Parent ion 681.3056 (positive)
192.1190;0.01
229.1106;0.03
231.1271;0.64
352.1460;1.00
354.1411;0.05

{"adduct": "[2M+Na]+", "neutral_mass": "329.1573", "formula": "C15H24FN3O2S", "precursor_ion": "C30H48F2N6NaO4S2+", "instrument": "Bruker timsTOF Pro 2", "collision_energy": "stepped 20/40/60 eV", "ccs": "245.1"}
